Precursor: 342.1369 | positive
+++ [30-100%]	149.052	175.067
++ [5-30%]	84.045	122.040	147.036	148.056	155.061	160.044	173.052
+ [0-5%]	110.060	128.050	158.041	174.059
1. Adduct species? [M+H]+
2. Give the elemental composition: C17H16FN5O2
3. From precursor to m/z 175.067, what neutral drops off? C7H9N3O2
4. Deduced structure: Cc1noc(C2CC(=O)N(C3CN(c4cccc(F)c4C#N)C3)C2)n1
5. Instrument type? Bruker timsTOF Pro 2
6. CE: 40 eV
7. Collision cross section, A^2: 179.9
